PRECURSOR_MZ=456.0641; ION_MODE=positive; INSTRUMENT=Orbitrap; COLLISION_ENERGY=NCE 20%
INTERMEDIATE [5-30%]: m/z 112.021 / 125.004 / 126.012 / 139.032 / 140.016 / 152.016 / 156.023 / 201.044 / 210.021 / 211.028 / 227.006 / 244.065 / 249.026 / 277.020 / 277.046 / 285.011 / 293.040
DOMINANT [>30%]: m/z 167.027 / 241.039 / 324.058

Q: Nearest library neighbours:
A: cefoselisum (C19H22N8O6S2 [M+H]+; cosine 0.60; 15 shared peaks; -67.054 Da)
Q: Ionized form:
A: [M+H]+
Q: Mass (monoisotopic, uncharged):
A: 455.0569
Q: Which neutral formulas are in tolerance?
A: C16H17N5O7S2 (-0.3 ppm), C18H16Cl2FN5O4 (+1.1 ppm), C12H20Cl2N9O2PS (-1.6 ppm); 175 CHNOPSFCl formulas within 5 ppm
Q: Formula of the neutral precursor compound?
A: C16H17N5O7S2
Q: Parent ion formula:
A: C16H18N5O7S2+
Q: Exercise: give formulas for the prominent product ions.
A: 324.058 C12H14N5O2S2+; 241.039 C8H9N4O3S+; 167.027 C7H7N2OS+; 156.023 C5H6N3OS+; 126.012 C4H4N3S+
Q: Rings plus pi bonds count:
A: 11
Q: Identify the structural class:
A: Lactams / Beta lactams
Q: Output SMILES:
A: C(C)(=O)OCC1=C(C(=O)O)N2C(=O)C(NC(=O)C(=NOC)c3csc(N)n3)C2SC1
Q: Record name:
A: cefotaxime
Q: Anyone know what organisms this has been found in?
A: Melodinus khasianus, Melodinus cochinchinensis
